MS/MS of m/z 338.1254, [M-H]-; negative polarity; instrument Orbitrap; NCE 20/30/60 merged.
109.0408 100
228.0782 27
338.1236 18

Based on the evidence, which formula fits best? C17H17N5O3
Putative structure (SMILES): Cc1nccc(OC2CCN(C(=O)c3cc(-c4ccco4)[nH]n3)C2)n1
